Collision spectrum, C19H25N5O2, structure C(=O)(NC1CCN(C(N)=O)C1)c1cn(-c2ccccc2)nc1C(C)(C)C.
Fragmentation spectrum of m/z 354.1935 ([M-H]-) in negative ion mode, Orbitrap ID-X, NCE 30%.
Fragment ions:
# Dominant
111.0558 [C5H7N2O-]	199.1234 [C13H15N2-]	311.1872 [C18H23N4O-]
# Intermediate
41.9981 [CNO-]	116.0502	178.0667
# Minor
243.1129
